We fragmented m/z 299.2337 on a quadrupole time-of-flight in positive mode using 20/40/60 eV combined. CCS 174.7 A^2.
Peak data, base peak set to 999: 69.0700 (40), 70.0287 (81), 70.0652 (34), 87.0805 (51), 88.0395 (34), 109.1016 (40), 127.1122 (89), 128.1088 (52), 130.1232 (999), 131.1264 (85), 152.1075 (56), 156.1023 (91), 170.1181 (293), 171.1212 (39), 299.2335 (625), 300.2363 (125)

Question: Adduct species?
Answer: [M+H]+
Question: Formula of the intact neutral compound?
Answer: C16H30N2O3
Question: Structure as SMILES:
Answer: C1CCCOC1CCCNC(=O)N1CCOC(C)(CC)C1
Question: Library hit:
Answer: 2-ethyl-2-methyl-N-[3-(oxan-2-yl)propyl]morpholine-4-carboxamide
